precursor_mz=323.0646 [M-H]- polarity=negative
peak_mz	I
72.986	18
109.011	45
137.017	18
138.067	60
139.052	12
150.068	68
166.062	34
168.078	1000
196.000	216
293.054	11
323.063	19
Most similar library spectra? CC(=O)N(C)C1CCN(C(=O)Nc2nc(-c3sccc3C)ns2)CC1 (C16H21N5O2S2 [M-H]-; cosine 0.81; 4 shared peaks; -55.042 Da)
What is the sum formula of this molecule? C13H16N4O2S2
Structure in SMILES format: Cc1ccsc1-c1nsc(NC(=O)N2CCCC2CO)n1
Instrument: Bruker timsTOF Pro 2
Collision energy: 40 eV
CCS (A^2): 179.5
